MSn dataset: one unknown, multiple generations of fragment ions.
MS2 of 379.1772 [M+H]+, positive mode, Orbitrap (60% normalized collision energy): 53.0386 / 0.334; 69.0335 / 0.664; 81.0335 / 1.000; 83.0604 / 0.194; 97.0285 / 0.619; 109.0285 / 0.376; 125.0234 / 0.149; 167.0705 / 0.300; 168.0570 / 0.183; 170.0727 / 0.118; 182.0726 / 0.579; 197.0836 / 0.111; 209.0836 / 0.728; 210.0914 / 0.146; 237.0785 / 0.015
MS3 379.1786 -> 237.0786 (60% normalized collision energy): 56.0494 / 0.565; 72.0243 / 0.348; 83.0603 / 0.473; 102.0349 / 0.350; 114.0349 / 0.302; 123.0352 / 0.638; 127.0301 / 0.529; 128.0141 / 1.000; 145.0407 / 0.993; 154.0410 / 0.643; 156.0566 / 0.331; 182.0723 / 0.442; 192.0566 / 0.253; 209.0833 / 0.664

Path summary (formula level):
C18H24FN4O4+ -(C8H14O2)-> C10H10FN4O2+
1. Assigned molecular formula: C18H23FN4O4
2. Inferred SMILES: Cc1nc(N2CCN(C(=O)c3ccc(COC(C)C)o3)CC2)[nH]c(=O)c1F
